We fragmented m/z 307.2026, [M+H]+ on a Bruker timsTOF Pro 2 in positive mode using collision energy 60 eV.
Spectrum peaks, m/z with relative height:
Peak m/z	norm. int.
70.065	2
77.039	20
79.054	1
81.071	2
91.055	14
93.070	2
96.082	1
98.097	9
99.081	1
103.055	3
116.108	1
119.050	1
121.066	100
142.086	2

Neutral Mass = 306.1943
Precursor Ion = C17H27N2O3+
Fragments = 121.066 C8H9O+; 103.055 C8H7+; 98.097 C6H12N+; 91.055 C7H7+; 77.039 C6H5+
Diagnostic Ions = 91.055 = benzyl/tropylium; 77.039 = phenyl
Formula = C17H26N2O3
Rdbe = 6
Groups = alcohol, urea, benzene ring, pyrrolidine
Smiles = CCOc1ccc(CNC(=O)N2CCCC2(C)CO)cc1C
